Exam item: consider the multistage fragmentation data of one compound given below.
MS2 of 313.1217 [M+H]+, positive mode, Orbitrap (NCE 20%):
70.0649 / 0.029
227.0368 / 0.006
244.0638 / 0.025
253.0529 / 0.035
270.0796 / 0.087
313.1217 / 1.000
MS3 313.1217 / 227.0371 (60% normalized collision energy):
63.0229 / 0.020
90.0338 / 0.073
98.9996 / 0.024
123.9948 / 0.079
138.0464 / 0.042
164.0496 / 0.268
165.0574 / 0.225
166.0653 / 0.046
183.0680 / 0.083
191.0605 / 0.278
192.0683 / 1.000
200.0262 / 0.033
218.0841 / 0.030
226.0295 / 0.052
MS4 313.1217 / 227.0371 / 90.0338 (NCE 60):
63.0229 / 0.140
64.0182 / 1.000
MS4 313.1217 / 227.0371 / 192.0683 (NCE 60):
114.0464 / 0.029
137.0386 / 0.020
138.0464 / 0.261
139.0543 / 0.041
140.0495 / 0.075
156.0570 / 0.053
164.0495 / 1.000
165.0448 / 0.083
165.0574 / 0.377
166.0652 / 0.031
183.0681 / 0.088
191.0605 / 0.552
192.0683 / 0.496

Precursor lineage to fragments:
C17H18ClN4+, minus C4H10N2 gives C13H8ClN2+, minus C7H4ClN gives C6H4N+
C17H18ClN4+, minus C4H10N2 gives C13H8ClN2+, minus Cl gives C13H8N2+
FORMULA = C17H17ClN4
CLASS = Dibenzodiazepines
SMILES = Clc1ccc2c(c1)N=C(N1CCNCC1)c1ccccc1N2
NAME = N-Desmethylclozapine
